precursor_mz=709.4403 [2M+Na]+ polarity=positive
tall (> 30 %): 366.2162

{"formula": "C20H29N3O2", "precursor_ion": "C40H58N6NaO4+", "fragments": "366.2162 C20H29N3NaO2+", "instrument": "Bruker timsTOF Pro 2", "collision_energy": "40 eV", "ccs": "267.2"}
